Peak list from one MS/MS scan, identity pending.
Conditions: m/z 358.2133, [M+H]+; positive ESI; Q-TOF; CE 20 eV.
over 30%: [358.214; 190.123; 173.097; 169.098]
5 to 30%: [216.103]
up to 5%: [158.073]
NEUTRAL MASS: 357.2052
PRECURSOR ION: C20H28N3O3+
FRAGMENTS: 216.103 C13H14NO2+; 190.123 C12H16NO+; 173.097 C12H13O+; 169.098 C8H13N2O2+
FORMULA: C20H27N3O3
RDBE: 9
GROUPS: lactam, methoxy, urea, benzene ring
SMILES: COc1ccc2c(c1)C1(CC1)CN(C(=O)NCC1CCN(C)C(=O)C1)C2
